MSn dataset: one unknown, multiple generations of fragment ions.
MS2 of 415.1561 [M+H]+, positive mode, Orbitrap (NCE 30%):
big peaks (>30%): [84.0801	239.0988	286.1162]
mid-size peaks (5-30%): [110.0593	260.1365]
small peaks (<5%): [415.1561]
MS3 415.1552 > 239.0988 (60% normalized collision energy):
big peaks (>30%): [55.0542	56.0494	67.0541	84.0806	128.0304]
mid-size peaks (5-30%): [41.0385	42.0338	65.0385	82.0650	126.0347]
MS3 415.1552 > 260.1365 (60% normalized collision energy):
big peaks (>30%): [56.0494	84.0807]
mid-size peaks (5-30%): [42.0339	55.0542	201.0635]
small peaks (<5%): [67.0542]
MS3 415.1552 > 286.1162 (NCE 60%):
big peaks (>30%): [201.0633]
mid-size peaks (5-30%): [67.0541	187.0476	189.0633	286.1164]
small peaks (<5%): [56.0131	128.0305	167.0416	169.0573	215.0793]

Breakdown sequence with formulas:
C19H20F5N4O+ -(C7H7F3N2)-> C12H13F2N2O+
C19H20F5N4O+ -(C7H3F2NO)-> C12H17F3N3+
C19H20F5N4O+ -(C6H5F2N)-> C13H15F3N3O+
{"formula": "C19H19F5N4O", "smiles": "CN(c1ncccc1C(F)(F)F)C1CCCN(C(=O)Nc2c(F)cccc2F)C1", "name": "N-(2,6-difluorophenyl)-3-{methyl[3-(trifluoromethyl)pyridin-2-yl]amino}piperidine-1-carboxamide"}
